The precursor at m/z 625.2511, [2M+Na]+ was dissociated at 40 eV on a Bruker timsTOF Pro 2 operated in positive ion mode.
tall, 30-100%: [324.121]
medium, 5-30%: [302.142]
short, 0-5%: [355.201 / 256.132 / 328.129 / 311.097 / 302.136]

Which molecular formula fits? C17H19NO4. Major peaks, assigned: 324.121 C17H19NNaO4+, 256.132 C16H18NO2+. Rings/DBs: 9. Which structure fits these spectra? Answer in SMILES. O=C(C1Cc2ccccc21)N1CC2COCCC2(C(=O)O)C1.
